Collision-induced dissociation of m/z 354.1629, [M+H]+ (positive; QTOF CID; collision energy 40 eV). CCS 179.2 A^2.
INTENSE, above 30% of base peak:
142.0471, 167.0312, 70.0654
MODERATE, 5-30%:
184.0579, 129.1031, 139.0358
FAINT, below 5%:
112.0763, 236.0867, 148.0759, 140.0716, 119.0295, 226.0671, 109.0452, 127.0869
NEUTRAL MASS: 353.1551
FRAGMENTS: 184.0579 C9H8F2NO+; 167.0312 C9H5F2O+; 142.0471 C7H6F2N+; 129.1031 C6H13N2O+; 70.0654 C4H8N+
DIAGNOSTIC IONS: 70.0654 = pyrrolinium (proline/pyrrolidine immonium)
FORMULA: C17H21F2N3O3
GROUPS: amide, benzene ring, pyrrolidine, aryl fluoride
SMILES: CNC(=O)C1CCCN1C(=O)CC(NC(C)=O)c1c(F)cccc1F
